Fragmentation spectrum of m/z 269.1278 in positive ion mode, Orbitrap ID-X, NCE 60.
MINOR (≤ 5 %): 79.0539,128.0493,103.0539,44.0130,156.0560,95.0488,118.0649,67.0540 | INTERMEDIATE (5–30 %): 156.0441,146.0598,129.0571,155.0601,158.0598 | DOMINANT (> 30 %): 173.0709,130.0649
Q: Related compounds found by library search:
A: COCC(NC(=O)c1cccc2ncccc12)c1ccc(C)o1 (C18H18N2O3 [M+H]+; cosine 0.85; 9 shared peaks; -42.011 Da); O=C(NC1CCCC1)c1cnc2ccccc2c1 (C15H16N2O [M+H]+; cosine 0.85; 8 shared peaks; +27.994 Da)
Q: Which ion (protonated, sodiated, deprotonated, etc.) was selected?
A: [M+H]+
Q: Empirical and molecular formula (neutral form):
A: C16H16N2O2
Q: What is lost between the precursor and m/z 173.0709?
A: C6H8O
Q: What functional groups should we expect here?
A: amide, alcohol, benzene ring, pyridine
Q: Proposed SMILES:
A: O=C(NC1C=CC(CO)C1)c1cccc2cnccc12
